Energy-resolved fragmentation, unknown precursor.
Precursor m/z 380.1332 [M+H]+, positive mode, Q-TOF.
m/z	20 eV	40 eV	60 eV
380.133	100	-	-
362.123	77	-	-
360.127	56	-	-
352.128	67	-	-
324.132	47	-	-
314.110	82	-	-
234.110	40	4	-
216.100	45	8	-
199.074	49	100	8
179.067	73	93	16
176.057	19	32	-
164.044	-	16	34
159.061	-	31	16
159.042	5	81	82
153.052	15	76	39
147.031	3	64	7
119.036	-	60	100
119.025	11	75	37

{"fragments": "362.123 C17H15F3N5O+; 360.127 C17H16F2N5O2+; 234.110 C11H15F3NO+; 216.100 C11H13F3N+; 199.074 C11H10F3+; 176.057 C7H6N5O+; 159.042 C8H6F3+", "formula": "C17H16F3N5O2", "smiles": "O=C(NCC(CO)Cc1ccc(C(F)(F)F)cc1)c1ccc2[nH]nnc2n1"}
